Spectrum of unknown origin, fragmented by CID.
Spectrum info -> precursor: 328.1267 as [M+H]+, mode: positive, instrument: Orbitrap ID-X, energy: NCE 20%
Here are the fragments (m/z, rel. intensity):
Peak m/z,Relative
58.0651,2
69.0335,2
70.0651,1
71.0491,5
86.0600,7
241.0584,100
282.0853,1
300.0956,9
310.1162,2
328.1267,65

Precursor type [M+H]+; M(neutral) = 328.1267 - 1.0073 = 327.1194 Da.
Mass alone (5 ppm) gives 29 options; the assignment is C15H16F3N3O2, error -0.1 ppm, RDBE 8.
Fragment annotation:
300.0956 C13H13F3N3O2+, loss of ethylene (C2H4)
241.0584 C11H8F3N2O+, loss of C4H9NO
86.0600 C4H8NO+, loss of C11H9F3N2O
71.0491 C4H7O+, loss of C11H10F3N3O
The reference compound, FC(F)(F)Cc1noc(-c2cccc(CNC3CCOC3)c2)n1, has the formula C15H16F3N3O2.
